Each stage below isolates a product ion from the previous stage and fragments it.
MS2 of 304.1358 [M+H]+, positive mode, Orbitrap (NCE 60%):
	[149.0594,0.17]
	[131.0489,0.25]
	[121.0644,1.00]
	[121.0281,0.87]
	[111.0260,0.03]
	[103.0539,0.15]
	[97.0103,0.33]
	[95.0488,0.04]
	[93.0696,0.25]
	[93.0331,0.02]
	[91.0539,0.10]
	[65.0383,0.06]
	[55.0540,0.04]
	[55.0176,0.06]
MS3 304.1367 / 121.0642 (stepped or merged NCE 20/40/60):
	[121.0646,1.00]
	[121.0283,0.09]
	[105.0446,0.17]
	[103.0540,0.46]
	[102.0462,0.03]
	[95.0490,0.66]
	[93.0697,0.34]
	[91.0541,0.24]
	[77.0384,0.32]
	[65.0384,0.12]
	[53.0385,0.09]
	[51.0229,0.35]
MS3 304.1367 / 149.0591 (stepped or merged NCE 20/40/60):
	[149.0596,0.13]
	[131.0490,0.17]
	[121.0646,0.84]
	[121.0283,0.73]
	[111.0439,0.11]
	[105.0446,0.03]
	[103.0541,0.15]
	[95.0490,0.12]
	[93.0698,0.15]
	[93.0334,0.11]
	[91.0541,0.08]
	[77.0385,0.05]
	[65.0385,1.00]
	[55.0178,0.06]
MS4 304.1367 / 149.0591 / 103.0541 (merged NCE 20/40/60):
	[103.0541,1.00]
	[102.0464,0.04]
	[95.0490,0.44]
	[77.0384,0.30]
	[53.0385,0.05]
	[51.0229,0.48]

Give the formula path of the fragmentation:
C17H22NO2S+, minus C9H13NOS gives C8H9O+
C17H22NO2S+, minus C8H13NS gives C9H9O2+, minus CH2O2 gives C8H7+
Question: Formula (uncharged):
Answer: C17H21NO2S
Question: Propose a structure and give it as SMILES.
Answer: CCOc1ccccc1C(=O)NCC(C)(C)c1ccsc1
